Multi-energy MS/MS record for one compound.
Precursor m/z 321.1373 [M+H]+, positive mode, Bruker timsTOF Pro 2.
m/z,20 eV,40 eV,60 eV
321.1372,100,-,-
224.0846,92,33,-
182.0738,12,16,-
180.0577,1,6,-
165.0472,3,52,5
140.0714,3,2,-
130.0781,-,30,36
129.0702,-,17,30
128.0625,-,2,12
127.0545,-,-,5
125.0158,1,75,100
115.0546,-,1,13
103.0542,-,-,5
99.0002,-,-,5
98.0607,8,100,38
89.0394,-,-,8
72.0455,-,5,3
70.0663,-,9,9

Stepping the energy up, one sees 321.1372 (C17H22ClN2O2+) lose its lead to 125.0158 (C7H6Cl+).
fragments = 224.0846 C12H15ClNO+, 182.0738 C10H13ClN+, 165.0472 C10H10Cl+, 130.0781 C10H10+, 129.0702 C10H9+, 128.0625 C10H8+, 125.0158 C7H6Cl+, 115.0546 C9H7+
formula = C17H21ClN2O2
smiles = C1C(Cc2ccccc2Cl)CN1C(=O)CC1CCCC(=O)N1
